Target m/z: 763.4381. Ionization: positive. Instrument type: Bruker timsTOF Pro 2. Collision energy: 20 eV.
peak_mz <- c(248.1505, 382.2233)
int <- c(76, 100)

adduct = [2M+H]+
formula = C21H27N5O2
fragments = 382.2233 C21H28N5O2+, 248.1505 C12H18N5O+
groups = amide; methoxy; benzene ring; pyrazole
smiles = CCN(C(=O)c1cc(-c2c(C)nn(C)c2C)n[nH]1)C(C)c1cccc(OC)c1
